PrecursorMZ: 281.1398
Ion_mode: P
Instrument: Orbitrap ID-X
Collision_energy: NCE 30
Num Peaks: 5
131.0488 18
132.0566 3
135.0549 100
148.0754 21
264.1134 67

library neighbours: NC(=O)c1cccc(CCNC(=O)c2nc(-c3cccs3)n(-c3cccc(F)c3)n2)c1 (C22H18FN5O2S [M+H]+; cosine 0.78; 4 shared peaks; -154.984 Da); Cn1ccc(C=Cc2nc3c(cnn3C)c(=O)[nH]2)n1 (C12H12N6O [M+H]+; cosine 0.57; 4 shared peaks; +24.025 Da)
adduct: [M+H]+
candidate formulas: C16H16N4O (+0.4 ppm), C8H18ClFN8 (-0.6 ppm), C12H21FO6 (+1.1 ppm), C13H25FOS2 (-2.0 ppm); 8 CHNOPSFCl formulas within 5 ppm
formula: C16H16N4O
neutral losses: H3N (ammonia) to 264.1134
groups: amide, primary amine, benzene ring, pyridine
smiles: CC(N)c1ccc(C(=O)Nc2ccnc3[nH]ccc23)cc1
